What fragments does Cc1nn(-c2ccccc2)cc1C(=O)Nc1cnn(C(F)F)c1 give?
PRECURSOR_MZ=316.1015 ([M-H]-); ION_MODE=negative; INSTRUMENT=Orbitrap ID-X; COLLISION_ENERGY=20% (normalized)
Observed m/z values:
-----
316.1005 [100] <C15H12F2N5O->
92.0248 [29] <C4H2N3->
296.0943 [16] <C15H11FN5O->
249.0771 [13] <C14H9N4O->
276.0881 [12] <C15H10N5O->
-----
